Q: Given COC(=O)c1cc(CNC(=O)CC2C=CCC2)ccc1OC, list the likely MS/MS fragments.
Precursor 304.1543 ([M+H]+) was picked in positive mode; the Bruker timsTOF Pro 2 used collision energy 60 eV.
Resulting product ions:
         m/z            I   annotation
--------------------------------------
    133.0294          999      C8H5O2+
    105.0341          692       C7H5O+
     91.0548          621        C7H7+
     77.0387          544        C6H5+
    149.0606          344      C9H9O2+
    179.0708          344    C10H11O3+
    106.0417          305       C7H6O+
    119.0505          175       C8H7O+
     90.0467          165        C7H6+
     89.0388           91        C7H5+
     79.0555           72        C6H7+
    118.0416           45       C8H6O+
    135.0465           42      C8H7O2+
    132.0456           31      C8H6NO+
    147.0466           24      C9H7O2+
    121.0674           23       C8H9O+
